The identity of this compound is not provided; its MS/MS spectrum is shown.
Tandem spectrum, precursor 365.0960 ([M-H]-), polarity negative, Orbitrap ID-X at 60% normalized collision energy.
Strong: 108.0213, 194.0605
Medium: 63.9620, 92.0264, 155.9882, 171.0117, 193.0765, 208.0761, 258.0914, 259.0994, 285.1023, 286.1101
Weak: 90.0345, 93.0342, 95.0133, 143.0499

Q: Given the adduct [M-H]-, what is the neutral mass? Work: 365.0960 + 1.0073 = 366.1033 Da.
Exam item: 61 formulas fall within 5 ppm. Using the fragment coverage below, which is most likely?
C10H16F2N8O3S -0.4 ppm, 100%
C20H18N2O3S -1.5 ppm, 100%
C11H20FN6O3PS -1.8 ppm, 100%
C12H20ClFN6O2S -2.3 ppm, 98%
Fragment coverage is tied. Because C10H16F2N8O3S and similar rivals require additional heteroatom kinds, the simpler C20H18N2O3S is chosen (-1.5 ppm; RDBE 13).
Fragment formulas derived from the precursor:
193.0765 C13H9N2-, loss of C7H8O3S
171.0117 C7H7O3S-, loss of C13H10N2
155.9882 C6H4O3S-, loss of C14H13N2
92.0264 C6H4O-, loss of C14H13N2O2S
63.9620 O2S-, loss of C20H17N2O
Substructure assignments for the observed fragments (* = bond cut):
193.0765 *Nc1ccccc1C=Cc1ccncc1
171.0117 *S(=O)(=O)c1ccc(OC)cc1
155.9882 *Oc1ccc(S(*)(=O)=O)cc1
92.0264 *Oc1ccc(*)cc1
In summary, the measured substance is COc1ccc(S(=O)(=O)Nc2ccccc2C=Cc2ccncc2)cc1, of composition C20H18N2O3S.
Stereochemical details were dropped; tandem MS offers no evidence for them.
